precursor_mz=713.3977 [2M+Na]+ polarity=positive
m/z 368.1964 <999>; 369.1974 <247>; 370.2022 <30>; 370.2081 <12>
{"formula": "C19H27N3O3", "instrument": "Bruker timsTOF Pro 2", "collision_energy": "20 eV", "ccs": "269.6"}
